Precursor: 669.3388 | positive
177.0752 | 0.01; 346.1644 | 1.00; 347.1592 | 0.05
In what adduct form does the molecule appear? [2M+Na]+. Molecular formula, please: C18H21N5O. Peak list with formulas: 346.1644 C18H21N5NaO+. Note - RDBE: 11. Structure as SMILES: Cc1cc(C)n(CC2CCCN2C(=O)c2ccc(C#N)c(C)n2)n1. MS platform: Bruker timsTOF Pro 2. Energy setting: 40 eV. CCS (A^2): 262.5.
